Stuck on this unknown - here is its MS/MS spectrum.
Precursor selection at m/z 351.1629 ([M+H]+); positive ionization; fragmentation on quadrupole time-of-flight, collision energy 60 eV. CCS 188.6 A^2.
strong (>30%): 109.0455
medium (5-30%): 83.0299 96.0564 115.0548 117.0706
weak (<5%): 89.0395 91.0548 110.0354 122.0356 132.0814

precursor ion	C20H20FN4O+
diagnostic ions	109.0455 = fluorobenzyl
formula	C20H19FN4O
smiles	O=C(Nc1ccnn1Cc1ccc(F)cc1)NC1Cc2ccccc2C1
